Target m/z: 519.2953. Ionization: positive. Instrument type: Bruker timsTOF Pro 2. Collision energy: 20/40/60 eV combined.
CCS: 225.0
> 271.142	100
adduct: [2M+Na]+
formula: C14H20N2O2
precursor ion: C28H40N4NaO4+
fragments: 271.142 C14H20N2NaO2+
rdbe: 6
